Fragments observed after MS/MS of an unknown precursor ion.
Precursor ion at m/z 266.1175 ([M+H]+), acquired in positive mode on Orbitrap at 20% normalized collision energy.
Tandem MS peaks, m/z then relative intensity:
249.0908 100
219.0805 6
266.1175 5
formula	C17H15NO2
class	Alkaloids and derivatives / Aporphines
smiles	c1ccc2c(c1)CC1NCCc3cc4c(c-2c31)OCO4
name	Anonaine
